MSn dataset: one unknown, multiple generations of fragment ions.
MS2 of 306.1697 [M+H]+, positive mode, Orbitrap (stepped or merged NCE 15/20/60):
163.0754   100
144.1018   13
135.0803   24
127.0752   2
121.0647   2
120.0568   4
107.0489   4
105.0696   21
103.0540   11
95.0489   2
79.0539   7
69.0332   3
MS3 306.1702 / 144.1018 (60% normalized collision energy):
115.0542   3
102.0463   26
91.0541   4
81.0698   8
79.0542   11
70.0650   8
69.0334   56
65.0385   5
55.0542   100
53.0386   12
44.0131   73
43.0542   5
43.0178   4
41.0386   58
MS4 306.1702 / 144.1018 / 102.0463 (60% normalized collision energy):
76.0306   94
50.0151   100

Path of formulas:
C17H24NO4+, minus C10H10O2 gives C7H14NO2+
{"formula": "C17H23NO4", "smiles": "CCC1OCCC1C(=O)NC1CCOc2ccc(OC)cc21"}
